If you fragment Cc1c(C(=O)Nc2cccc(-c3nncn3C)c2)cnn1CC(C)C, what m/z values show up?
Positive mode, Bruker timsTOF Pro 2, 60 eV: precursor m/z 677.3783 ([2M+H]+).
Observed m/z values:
large at m/z 339.1939.
medium at m/z 283.1302, 201.0780, 174.1033.
small at m/z 139.1230, 165.1019.
CCS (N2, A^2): 264.9
